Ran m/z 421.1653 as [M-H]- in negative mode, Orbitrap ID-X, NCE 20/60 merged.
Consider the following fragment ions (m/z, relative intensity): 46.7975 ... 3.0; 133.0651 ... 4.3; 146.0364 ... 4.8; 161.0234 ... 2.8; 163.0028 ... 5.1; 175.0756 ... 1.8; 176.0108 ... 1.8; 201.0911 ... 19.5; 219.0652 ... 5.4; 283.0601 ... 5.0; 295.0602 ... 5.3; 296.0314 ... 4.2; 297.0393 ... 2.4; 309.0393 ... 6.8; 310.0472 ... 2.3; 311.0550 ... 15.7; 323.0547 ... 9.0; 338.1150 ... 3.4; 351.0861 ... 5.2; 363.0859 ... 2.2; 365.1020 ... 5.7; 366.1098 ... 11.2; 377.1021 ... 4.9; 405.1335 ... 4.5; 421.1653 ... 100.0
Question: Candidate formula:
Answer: C25H26O6
Question: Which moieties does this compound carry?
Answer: phenol; benzene ring; prenyl
Question: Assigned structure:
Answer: CC(C)=CCc1cc(-c2cc(=O)c3c(O)cc(O)c(CC=C(C)C)c3o2)cc(O)c1O
Question: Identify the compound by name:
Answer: Epimedokoreanin B
